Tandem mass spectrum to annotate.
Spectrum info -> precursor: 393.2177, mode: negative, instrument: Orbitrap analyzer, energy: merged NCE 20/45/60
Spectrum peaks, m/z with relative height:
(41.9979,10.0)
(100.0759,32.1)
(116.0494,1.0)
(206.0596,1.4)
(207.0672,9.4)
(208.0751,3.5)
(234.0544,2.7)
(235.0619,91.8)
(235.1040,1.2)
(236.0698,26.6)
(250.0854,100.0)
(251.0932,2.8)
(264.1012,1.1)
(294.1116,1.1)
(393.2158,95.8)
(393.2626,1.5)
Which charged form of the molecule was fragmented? [M-H]-. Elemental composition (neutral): C24H30N2O3. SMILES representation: CCOc1ccc(C(CNC(=O)CC(C)C)c2c[nH]c3ccccc23)cc1OC.
